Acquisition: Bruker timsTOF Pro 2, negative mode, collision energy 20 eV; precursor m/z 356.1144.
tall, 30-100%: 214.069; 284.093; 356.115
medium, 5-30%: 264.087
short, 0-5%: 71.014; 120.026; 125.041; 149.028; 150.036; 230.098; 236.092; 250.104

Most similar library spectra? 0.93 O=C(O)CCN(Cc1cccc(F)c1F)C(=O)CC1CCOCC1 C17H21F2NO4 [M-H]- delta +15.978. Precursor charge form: [M-H]-. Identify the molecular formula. C17H21F2NO3S. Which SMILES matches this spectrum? O=C(O)CCN(Cc1cccc(F)c1F)C(=O)CC1CCSCC1. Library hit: 3-{N-[(2,3-difluorophenyl)methyl]-2-(thian-4-yl)acetamido}propanoic acid.
